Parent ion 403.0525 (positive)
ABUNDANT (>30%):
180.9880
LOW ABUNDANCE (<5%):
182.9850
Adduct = [M+H]+
Formula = C19H15ClN2O4S
Fragments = 180.9880 C9H6ClS+
Smiles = CCOC(=O)c1c(C)oc2ncn(Cc3sc4ccccc4c3Cl)c(=O)c12
Instrument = Bruker timsTOF Pro 2
Collision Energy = 40 eV
Ccs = 190.5
